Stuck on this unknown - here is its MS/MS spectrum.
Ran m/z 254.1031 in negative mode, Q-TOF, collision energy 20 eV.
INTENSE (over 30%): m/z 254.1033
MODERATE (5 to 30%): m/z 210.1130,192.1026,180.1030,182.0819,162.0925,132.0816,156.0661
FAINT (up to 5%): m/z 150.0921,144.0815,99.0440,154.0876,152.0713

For [M-H]- the neutral molecule weighs 254.1031 + 1.0073 = 255.1104.
10 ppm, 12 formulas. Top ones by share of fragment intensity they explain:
C10H19F2NO2S -0.3 ppm, 44%
C12H17NO5 -1.2 ppm, 98%
C7H18ClN5O3 +2.2 ppm, 85%
C9H18FNO6 -5.6 ppm, 21%
C13H13N5O -6.4 ppm, 19%
Peak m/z 132.0816 is consistent with C9H10N-, a subformula of C12H17NO5 but not of C7H18ClN5O3.
The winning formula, C12H17NO5, shows a -1.2 ppm deviation and RDBE 5.
Diagnostic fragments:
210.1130 C11H16NO3-, loss of carbon dioxide (CO2)
192.1026 C11H14NO2-, loss of CH2O3
182.0819 C9H12NO3-, loss of C3H4O2
180.1030 C10H14NO2-, loss of C2H2O3
162.0925 C10H12NO-, loss of C2H4O4
156.0661 C7H10NO3-, loss of C5H6O2
132.0816 C9H10N-, loss of C3H6O5
All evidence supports C12H17NO5 with the connectivity O=C(O)C1CC2OCCC2N1C(=O)C1CCCO1.
